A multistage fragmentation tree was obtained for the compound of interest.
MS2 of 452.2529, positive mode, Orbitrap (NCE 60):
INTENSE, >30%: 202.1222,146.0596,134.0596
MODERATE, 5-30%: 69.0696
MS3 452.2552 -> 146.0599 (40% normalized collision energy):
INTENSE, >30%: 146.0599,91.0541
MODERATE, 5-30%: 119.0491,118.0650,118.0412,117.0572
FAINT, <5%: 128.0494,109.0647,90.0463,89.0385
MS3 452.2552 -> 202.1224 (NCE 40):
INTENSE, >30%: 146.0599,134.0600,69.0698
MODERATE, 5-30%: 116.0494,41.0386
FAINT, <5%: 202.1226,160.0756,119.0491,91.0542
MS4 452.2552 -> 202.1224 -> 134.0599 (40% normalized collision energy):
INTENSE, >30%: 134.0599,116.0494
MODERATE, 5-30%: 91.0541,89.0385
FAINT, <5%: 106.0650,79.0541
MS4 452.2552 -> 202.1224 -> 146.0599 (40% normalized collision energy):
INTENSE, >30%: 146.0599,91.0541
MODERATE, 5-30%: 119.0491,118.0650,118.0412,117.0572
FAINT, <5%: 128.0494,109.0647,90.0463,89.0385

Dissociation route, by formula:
C26H34N3O4+ -(C17H26N2O3)-> C9H8NO+
C26H34N3O4+ -(C13H18N2O3)-> C13H16NO+ -(C5H8)-> C8H8NO+
C26H34N3O4+ -(C13H18N2O3)-> C13H16NO+ -(C4H8)-> C9H8NO+
1. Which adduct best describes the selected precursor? [M+H]+
2. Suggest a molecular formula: C26H33N3O4
3. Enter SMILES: c12ccccc1C(=O)N(C(C(=O)Nc1cccc(OCCN3CCOCC3)c1)C(C)CC)C2
